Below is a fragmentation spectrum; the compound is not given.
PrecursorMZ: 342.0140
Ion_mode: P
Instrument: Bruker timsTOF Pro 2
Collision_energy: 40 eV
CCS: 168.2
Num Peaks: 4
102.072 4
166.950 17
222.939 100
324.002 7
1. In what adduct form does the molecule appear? [M+H]+
2. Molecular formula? C14H13BrFNO3
3. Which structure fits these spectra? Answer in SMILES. O=C(c1cc2cc(Br)ccc2o1)N1CC(F)CC1CO
